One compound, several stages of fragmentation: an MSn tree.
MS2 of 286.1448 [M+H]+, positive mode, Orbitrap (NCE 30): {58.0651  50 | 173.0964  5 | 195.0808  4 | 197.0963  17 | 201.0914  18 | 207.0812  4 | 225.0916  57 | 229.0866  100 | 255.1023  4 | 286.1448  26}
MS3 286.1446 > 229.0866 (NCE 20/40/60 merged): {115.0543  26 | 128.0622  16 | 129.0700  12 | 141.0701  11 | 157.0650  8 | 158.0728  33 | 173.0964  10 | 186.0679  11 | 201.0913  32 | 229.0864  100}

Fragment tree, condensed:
C17H20NO3+ -(C3H7N)-> C14H13O3+
FORMULA: C17H19NO3
CLASS: Galanthamine-type amaryllidaceae alkaloids
SMILES: COc1ccc2c3c1OC1CC(=O)C=CC31CCN(C)C2
NAME: Galanthaminone
